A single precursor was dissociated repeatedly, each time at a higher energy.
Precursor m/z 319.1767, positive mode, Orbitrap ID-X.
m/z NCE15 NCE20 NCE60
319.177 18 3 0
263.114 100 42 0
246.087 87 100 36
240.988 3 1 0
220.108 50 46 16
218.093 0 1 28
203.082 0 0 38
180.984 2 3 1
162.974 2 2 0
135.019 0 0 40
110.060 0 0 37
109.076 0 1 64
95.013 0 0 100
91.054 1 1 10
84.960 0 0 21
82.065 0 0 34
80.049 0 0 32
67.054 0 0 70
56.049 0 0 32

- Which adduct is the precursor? [M+H]+
- Which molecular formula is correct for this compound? C16H22N4O3
- Tentative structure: CC(C)(C)NC(=O)N1CCC(c2nnc(-c3ccco3)o2)CC1
